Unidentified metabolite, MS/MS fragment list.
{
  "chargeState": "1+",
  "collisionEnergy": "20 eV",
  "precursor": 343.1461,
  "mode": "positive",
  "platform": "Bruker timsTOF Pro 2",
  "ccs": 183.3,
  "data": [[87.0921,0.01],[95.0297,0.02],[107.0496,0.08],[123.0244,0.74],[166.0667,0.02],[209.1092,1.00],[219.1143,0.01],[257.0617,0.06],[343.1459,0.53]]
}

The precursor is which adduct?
[M+H]+
MONOISOTOPIC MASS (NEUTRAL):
342.1380
Which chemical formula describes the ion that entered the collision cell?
C19H20FN2O3+
Annotate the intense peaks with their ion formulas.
209.1092 C11H14FN2O+; 123.0244 C7H4FO+; 107.0496 C7H7O+
What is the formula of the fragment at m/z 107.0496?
C7H7O+
Which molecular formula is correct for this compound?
C19H19FN2O3
Notes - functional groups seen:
amide; phenol; benzene ring; piperazine; aryl fluoride
Can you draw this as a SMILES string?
c1cc(F)ccc1C(=O)N1CCN(C(=O)Cc2cccc(O)c2)CC1
